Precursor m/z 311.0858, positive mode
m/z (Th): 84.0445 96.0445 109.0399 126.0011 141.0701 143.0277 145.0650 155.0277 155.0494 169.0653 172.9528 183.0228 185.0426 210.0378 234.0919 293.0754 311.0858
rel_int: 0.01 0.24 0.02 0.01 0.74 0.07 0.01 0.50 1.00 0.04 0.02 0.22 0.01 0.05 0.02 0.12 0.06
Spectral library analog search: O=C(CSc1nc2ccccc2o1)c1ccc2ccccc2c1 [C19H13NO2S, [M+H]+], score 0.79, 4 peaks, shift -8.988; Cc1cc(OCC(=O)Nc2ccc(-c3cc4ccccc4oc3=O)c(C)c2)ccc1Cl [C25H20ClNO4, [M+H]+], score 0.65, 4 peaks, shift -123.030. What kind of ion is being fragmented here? [M+H]+. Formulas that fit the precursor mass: C11H20Cl2N4S (-0.2 ppm), C15H8F2N6 (+2.2 ppm), C17H14N2O2S (+3.0 ppm), C9H18F4N2OS2 (-3.7 ppm); 34 CHNOPSFCl formulas within 5 ppm. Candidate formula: C17H14N2O2S. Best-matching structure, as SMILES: Cc1cc(=O)nc(SCC(=O)c2cccc3ccccc23)[nH]1. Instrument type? Orbitrap ID-X. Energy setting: NCE 30%.
